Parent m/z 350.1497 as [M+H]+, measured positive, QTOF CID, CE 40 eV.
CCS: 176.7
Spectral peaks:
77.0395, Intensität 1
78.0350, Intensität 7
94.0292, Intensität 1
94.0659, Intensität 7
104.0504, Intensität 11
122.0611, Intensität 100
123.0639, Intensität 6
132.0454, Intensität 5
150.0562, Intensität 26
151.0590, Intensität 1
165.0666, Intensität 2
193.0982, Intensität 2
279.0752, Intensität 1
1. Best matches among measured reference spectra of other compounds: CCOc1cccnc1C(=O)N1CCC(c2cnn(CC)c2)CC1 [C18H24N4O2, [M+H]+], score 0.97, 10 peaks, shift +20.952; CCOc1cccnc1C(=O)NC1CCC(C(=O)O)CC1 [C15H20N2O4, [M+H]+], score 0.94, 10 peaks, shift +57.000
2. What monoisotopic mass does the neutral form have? 349.1413
3. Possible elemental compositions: C15H19F4N3O2 (+3.1 ppm), C12H24ClN7OS (-7.8 ppm), C21H17F2N3 (+9.7 ppm); 63 CHNOPSFCl formulas within 10 ppm
4. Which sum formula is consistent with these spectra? C15H19F4N3O2
5. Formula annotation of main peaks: 150.0562 C8H8NO2+
6. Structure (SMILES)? CCOc1cccnc1C(=O)N1CCN(CC(F)(F)C(F)F)CC1
